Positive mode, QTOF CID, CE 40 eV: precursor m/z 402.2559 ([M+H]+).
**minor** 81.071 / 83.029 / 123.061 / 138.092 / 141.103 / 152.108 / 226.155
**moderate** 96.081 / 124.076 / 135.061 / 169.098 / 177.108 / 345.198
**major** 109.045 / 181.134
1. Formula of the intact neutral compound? C23H32FN3O2
2. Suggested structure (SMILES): O=C(CN1CCC(C(=O)NC2CC2)CC1)NC(c1ccc(F)cc1)C1CCCC1
